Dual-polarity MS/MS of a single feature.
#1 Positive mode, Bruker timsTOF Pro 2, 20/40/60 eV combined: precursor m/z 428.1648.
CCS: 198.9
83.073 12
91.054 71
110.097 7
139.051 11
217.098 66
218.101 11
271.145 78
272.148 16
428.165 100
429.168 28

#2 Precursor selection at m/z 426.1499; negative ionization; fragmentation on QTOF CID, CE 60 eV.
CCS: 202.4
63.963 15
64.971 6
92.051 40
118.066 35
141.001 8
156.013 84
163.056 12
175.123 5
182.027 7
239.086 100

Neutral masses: 427.1575 from 428.1648 as [M+H]+, 427.1572 from 426.1499 as [M-H]-.
Q: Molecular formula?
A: C22H25N3O4S
Q: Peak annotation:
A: from the [M+H]+ precursor, 271.145 C16H19N2O2+, 217.098 C12H13N2O2+, 139.051 C6H7N2O2+, 91.054 C7H7+, 83.073 C5H9N+
Q: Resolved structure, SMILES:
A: O=C1CC(N2CCC(NS(=O)(=O)c3ccccc3)CC2)C(=O)N1Cc1ccccc1
